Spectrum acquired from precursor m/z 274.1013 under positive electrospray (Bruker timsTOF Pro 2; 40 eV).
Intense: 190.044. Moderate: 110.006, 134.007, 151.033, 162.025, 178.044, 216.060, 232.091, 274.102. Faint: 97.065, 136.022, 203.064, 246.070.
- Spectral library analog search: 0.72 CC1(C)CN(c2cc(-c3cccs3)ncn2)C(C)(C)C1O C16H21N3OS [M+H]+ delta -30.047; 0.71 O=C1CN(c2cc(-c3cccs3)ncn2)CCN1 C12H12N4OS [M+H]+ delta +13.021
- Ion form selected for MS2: [M+H]+
- Which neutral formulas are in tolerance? C9H18F2NO4P (-0.5 ppm), C14H15N3OS (+1.6 ppm), C9H21FNO3PS (-8.6 ppm), C6H14ClF2N7O (+8.7 ppm); 28 CHNOPSFCl formulas within 10 ppm
- Which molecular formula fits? C14H15N3OS
- What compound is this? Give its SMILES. OC12CC1CCN(c1cc(-c3cccs3)ncn1)C2
